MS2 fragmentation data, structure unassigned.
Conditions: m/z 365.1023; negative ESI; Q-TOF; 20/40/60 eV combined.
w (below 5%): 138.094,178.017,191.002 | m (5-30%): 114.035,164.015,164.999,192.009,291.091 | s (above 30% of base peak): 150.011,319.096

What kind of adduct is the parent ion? [M+HCOO]-
Can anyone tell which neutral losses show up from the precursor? CH2O2 (formic acid from the adduct) to 319.096
What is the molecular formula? C15H17ClN4O2
What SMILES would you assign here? CCC1(NC(=O)c2cn(-c3ccc(Cl)cc3)nn2)CCOC1
